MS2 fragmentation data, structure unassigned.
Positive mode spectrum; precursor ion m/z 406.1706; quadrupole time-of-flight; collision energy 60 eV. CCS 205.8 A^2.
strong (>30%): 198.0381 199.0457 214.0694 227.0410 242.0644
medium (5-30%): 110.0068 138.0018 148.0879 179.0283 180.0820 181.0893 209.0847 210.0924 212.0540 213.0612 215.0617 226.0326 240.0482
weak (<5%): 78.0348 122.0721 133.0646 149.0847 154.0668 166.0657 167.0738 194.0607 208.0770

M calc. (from [M+H]+): 406.1706 - 1.0073 = 405.1633 Da
Of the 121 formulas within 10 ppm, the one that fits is C22H23N5OS (+2.4 ppm, RDBE 14).
Identify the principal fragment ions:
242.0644 C14H12NOS+, loss of C8H12N4
214.0694 C13H12NS+, loss of C9H12N4O
213.0612 C13H11NS+, loss of C9H13N4O
212.0540 C13H10NS+, loss of C9H14N4O
199.0457 C12H9NS+, loss of C10H15N4O
198.0381 C12H8NS+, loss of C10H16N4O
179.0283 C8H7N2OS+, loss of C14H17N3
148.0879 C8H10N3+, loss of C14H14N2OS
138.0018 C6H4NOS+, loss of C16H20N4
Solution: 2-(4-{2-[(3,4-dimethylphenyl)sulfanyl]pyridine-3-carbonyl}piperazin-1-yl)pyrimidine (C22H23N5OS), SMILES Cc1ccc(Sc2ncccc2C(=O)N2CCN(c3ncccn3)CC2)cc1C.
